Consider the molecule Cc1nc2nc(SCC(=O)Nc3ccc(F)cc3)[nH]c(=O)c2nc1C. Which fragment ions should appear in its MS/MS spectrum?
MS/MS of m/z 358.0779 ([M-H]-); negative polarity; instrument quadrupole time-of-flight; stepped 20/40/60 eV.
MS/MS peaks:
# dominant, > 30 %
284.0962
# intermediate, 5–30 %
135.0361, 207.0340 [C8H7N4OS-], 221.0502 [C9H9N4OS-], 358.0772 [C16H13FN5O2S-]
# minor, ≤ 5 %
219.0348 [C9H7N4OS-], 247.0296 [C10H7N4O2S-]
